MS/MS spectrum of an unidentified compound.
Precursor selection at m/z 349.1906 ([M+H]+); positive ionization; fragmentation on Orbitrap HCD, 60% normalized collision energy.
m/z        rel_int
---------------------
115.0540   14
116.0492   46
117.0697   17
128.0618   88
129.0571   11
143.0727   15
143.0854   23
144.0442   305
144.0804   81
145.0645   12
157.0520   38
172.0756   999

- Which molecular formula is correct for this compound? C22H24N2O2
- Identify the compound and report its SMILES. c1ccc2c(C(=O)NCC3(C(O)c4ccccc4)CC3)cn(CC)c2c1
